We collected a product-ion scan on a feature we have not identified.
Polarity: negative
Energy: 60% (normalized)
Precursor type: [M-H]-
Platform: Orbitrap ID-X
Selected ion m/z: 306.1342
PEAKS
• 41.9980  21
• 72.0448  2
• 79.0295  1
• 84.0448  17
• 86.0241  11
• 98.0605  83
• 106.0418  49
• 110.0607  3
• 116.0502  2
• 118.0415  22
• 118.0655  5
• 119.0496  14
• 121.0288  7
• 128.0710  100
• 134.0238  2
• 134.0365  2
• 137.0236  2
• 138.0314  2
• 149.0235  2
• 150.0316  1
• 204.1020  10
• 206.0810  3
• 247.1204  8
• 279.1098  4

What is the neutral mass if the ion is [M-H]-? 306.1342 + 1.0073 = 307.1415 Da.
Against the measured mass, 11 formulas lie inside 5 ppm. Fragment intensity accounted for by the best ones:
C16H21NO5 -1.6 ppm, 100%
C10H22N5O4P +1.7 ppm, 98%
C9H21N7O3S -3.8 ppm, 98%
Best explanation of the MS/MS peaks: C16H21NO5 (-1.6 ppm, RDBE 7).
So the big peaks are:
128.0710 C6H10NO2-, loss of C10H10O3
118.0415 C8H6O-, loss of C8H14NO4
106.0418 C7H6O-, loss of C9H14NO4
98.0605 C5H8NO-, loss of C11H12O4
41.9980 CNO-, loss of C15H20O4; cyanate
Substructure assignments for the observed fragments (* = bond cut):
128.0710 *NC(=O)C1(C)CCCO1
118.0415 *Cc1ccc(*)cc1OC
106.0418 *c1ccc(*)c(OC)c1
The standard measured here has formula C16H21NO5 and structure C1CCOC1(C)C(=O)NCCc1ccc(C(=O)O)cc1OC.
